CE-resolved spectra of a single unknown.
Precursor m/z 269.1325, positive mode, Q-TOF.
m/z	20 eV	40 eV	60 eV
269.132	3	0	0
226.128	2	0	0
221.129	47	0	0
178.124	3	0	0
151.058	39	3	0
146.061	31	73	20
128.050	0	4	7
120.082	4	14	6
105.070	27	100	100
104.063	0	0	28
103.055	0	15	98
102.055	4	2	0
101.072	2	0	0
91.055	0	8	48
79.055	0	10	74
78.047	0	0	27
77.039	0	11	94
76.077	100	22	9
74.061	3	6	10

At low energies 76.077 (C3H10NO+) dominates the spectrum; 105.070 (C8H9+) does so at high energies.
Question: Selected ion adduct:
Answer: [M+H]+
Question: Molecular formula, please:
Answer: C13H20N2O2S
Question: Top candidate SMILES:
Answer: CSCc1cccc(CNC(=O)N(C)CCO)c1
